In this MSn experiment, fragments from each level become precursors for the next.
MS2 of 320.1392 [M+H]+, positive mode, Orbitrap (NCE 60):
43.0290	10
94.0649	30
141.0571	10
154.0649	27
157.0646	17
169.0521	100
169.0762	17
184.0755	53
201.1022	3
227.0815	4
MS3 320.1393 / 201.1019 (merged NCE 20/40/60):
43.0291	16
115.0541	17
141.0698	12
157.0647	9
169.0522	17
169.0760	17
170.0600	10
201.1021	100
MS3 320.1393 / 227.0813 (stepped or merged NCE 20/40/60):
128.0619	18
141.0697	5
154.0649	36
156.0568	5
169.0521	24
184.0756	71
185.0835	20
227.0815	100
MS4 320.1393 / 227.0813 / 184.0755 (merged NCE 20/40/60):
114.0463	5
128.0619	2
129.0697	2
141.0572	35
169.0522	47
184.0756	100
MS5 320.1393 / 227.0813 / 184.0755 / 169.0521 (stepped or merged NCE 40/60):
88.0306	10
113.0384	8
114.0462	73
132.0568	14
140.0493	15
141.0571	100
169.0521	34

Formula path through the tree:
C19H18N3O2+, minus C7H5NO gives C12H13N2O+
C19H18N3O2+, minus C6H7N gives C13H11N2O2+, minus CHNO gives C12H10NO+, minus CH3 gives C11H7NO+
Provide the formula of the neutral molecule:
C19H17N3O2
Predicted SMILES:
COc1ccc2ccccc2c1C=NNC(=O)Nc1ccccc1
